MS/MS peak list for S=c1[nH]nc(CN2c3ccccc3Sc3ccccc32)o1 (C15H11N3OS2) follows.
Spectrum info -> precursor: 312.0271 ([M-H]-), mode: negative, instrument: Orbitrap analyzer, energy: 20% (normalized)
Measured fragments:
Large, 30-100%: m/z 57.9751,113.9887
Medium, 5-30%: m/z 280.0541,312.0262
